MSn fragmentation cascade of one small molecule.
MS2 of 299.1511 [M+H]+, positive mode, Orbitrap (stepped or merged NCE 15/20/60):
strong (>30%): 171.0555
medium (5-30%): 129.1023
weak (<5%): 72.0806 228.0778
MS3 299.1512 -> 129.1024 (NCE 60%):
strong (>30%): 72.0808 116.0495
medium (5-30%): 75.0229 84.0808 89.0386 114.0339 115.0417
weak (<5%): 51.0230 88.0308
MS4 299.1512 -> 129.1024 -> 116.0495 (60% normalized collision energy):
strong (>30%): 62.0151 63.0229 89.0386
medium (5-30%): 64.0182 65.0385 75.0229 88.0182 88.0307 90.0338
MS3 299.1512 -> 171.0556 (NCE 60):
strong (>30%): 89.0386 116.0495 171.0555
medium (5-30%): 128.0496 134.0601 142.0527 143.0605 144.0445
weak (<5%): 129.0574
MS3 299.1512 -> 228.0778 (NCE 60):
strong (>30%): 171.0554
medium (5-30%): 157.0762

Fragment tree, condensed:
C16H19N4O2+ -(C10H6N2O)-> C6H13N2O+
C16H19N4O2+ -(C6H12N2O)-> C10H7N2O+
C16H19N4O2+ -(C4H9N)-> C12H10N3O2+
1. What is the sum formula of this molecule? C16H18N4O2
2. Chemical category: Carboxylic acids and derivatives / Amino acids, peptides, and analogues
3. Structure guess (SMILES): O=C(NCC(=O)N1CCCC1)Nc1ccc2cnccc2c1
